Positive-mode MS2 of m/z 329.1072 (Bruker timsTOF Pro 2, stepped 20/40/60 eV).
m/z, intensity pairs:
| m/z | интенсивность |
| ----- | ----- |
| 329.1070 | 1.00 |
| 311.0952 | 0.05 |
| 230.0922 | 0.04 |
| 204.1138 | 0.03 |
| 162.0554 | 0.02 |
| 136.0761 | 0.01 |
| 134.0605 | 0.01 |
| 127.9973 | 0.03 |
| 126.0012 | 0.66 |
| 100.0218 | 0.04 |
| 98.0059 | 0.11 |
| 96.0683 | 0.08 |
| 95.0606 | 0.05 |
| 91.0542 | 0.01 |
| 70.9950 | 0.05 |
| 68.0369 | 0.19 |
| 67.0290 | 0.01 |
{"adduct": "[M+H]+", "neutral_mass": "328.0994", "fragments": "311.0952 C16H15N4OS+; 126.0012 C5H4NOS+; 98.0059 C4H4NS+; 96.0683 C5H8N2+; 68.0369 C3H4N2+", "formula": "C16H16N4O2S", "smiles": "c1cncn1CCOc1cccc(NC(=O)c2scnc2C)c1"}
